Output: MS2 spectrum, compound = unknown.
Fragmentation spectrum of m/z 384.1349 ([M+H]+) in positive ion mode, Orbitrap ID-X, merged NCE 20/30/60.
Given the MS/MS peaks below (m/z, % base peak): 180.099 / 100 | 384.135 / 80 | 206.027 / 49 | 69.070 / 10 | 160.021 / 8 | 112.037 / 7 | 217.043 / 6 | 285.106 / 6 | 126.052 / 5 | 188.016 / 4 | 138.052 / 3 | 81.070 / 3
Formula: C18H20F3N3OS
Smiles: O=C(NCC1CCN(CC(F)(F)F)CC1)c1csc(-c2ccccc2)n1
